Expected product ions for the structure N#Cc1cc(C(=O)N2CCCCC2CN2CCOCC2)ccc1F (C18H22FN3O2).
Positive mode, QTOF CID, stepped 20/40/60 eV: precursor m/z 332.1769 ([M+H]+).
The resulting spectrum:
- Large (30-100%): 148.021, 245.110
- Medium (5-30%): 120.025, 332.177
- Small (0-5%): 134.041
